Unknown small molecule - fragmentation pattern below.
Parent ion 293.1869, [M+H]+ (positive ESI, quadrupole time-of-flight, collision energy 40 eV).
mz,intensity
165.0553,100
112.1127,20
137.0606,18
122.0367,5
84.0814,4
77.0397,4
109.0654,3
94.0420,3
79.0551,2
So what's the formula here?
C16H24N2O3
Does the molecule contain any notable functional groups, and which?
amide, methoxy, tertiary amine, benzene ring, pyrrolidine
Compound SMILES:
CCN1CCCC1CNC(=O)c1ccc(OC)c(OC)c1
